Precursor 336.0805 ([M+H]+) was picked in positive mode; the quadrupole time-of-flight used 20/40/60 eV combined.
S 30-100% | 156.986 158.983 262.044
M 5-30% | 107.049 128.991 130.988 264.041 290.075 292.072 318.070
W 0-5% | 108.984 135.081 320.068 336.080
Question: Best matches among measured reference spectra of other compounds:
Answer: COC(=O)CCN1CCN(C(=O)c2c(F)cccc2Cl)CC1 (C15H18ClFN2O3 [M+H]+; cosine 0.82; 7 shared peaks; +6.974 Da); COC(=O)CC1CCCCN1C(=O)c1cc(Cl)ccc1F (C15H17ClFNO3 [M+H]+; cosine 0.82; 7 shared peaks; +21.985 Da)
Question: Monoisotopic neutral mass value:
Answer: 335.0724
Question: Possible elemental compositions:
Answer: C13H16F2NO5P (-0.6 ppm), C10H9N9O5 (+1.7 ppm), C17H15ClFNO3 (+2.3 ppm), C7H19ClFN7OS2 (-9.8 ppm); 89 CHNOPSFCl formulas within 10 ppm
Question: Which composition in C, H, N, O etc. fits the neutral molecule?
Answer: C17H15ClFNO3
Question: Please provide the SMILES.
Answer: CC(Cc1ccc(NC(=O)c2ccc(Cl)cc2F)cc1)C(=O)O
